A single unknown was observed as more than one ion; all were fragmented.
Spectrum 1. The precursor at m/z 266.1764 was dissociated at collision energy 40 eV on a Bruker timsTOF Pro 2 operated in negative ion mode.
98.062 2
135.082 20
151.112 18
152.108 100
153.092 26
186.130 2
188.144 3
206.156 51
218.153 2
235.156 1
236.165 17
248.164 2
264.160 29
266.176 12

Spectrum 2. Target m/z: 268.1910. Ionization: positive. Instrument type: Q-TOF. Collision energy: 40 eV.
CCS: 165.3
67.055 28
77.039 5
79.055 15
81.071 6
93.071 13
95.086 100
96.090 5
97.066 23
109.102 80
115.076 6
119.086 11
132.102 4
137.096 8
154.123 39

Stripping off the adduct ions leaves 267.1837 from 266.1764 as [M-H]-, 267.1837 from 268.1910 as [M+H]+.
FORMULA	C15H25NO3
FRAGMENTS	from the [M+H]+ precursor, 154.123 C9H16NO+; 109.102 C8H13+; 97.066 C6H9O+; 95.086 C7H11+; 67.055 C5H7+
SMILES	O=C(CC1CC2CCC1C2)NC1(CO)CCOCC1
